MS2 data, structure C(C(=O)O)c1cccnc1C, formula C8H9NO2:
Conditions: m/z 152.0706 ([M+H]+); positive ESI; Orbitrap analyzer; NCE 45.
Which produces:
FAINT, below 5%: [93.0571 [C6H7N+]]
MODERATE, 5-30%: [106.0649 [C7H8N+] 152.0706 [C8H10NO2+] 134.0599 [C8H8NO+]]
INTENSE, above 30% of base peak: [107.0727 [C7H9N+]]
